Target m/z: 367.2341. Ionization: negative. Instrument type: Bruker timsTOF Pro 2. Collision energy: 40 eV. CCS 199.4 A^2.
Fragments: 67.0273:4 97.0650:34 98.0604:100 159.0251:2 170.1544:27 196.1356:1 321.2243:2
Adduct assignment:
[M+HCOO]-
MolecularFormula:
C17H30N4O2
MS2 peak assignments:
170.1544 C10H20NO-, 98.0604 C5H8NO-, 97.0650 C6H9O-
Molecular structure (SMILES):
CC(Cn1cccn1)NC(=O)NC(C(C)C)C1(CO)CCCC1
